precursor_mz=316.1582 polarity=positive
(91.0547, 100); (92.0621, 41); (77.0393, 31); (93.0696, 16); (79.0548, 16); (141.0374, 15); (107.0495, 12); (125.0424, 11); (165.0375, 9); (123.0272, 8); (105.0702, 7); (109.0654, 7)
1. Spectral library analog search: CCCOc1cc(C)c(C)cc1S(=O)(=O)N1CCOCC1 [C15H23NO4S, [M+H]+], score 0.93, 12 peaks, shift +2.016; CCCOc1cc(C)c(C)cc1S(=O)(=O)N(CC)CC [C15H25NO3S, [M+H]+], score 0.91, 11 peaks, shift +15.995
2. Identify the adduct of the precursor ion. [M+H]+
3. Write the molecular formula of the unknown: C15H25NO4S
4. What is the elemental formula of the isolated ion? C15H26NO4S+
5. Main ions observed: 92.0621 C7H8+; 91.0547 C7H7+; 77.0393 C6H5+
6. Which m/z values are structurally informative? 77.0393 = phenyl
7. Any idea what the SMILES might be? CCCOc1cc(C)c(C)cc1S(=O)(=O)NC(CC)CO
8. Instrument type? Bruker timsTOF Pro 2
9. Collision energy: 60 eV
10. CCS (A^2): 172.1
